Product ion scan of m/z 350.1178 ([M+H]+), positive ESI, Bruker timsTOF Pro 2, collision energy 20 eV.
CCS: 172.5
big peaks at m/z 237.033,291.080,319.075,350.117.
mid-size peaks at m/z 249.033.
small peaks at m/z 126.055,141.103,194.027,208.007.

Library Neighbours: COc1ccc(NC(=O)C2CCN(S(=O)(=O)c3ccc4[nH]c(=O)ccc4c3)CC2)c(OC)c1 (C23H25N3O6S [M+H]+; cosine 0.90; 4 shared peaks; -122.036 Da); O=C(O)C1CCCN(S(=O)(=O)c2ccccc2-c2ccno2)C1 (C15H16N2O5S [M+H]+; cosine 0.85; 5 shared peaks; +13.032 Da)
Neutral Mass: 349.1096
Formula: C16H19N3O4S
Fragments: 319.075 C15H15N2O4S+, 291.080 C14H15N2O3S+, 237.033 C10H9N2O3S+
Smiles: CNC(=O)C1CCN(S(=O)(=O)c2ccccc2-c2ccno2)CC1
